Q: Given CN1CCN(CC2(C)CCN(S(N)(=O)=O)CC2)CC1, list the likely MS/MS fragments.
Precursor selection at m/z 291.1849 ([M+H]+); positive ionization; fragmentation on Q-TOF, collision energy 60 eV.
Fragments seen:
68.0505 / 0.02 | 70.0662 / 0.07 | 79.9809 / 0.03 | 80.0504 / 0.02 | 82.0663 / 0.07 | 83.0866 / 0.05 | 84.0818 / 0.21 | 94.0659 / 0.03 | 95.0735 / 0.03 | 96.0819 / 0.08 | 99.0928 / 0.02 | 101.1079 / 0.07 | 110.0973 / 0.10 | 112.1128 / 1.00 | 123.0229 / 0.05 | 191.0854 / 0.04
